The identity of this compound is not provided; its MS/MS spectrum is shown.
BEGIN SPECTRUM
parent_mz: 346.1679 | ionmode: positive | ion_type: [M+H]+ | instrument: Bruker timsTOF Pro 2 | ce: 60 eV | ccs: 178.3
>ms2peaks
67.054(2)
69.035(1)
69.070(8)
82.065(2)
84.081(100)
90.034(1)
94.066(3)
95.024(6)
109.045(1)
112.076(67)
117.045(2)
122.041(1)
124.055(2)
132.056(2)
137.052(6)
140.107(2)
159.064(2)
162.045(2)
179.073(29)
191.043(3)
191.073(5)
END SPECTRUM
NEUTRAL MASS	345.1601
FRAGMENTS	179.073 C8H8FN4+; 112.076 C6H10NO+; 84.081 C5H10N+
DIAGNOSTIC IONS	84.081 = tetrahydropyridinium (piperidine type)
FORMULA	C17H20FN5O2
GROUPS	amide, benzene ring, piperidine, aryl fluoride
SMILES	CCC(=O)N1CCCC(C(=O)Nc2nc(-c3ccccc3F)n[nH]2)C1
